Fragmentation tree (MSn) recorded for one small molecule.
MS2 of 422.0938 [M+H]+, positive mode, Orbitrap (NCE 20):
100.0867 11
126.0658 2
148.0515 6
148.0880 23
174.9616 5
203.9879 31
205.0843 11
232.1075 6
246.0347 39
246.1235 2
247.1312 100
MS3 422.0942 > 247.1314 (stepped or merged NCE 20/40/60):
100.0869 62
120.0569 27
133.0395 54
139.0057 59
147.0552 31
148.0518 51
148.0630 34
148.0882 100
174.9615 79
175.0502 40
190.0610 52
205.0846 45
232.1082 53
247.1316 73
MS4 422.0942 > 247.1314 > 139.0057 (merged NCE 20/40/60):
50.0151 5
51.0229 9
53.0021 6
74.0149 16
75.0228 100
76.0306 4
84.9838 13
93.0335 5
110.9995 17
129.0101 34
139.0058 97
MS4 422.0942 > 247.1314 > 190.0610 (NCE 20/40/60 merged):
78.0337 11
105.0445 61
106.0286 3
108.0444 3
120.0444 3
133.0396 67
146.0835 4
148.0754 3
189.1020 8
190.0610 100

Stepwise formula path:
C19H21ClN3O4S+ -(C6H4ClO2S)-> C13H17N3O2+ -(C4H16N2O)-> C9HNO+
1. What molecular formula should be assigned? C19H20ClN3O4S
2. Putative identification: 4-chloro-N-isopropyl-N-{[3-(4-methoxyphenyl)-1,2,4-oxadiazol-5-yl]methyl}benzenesulfonamide
3. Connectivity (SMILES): COc1ccc(-c2noc(CN(C(C)C)S(=O)(=O)c3ccc(Cl)cc3)n2)cc1
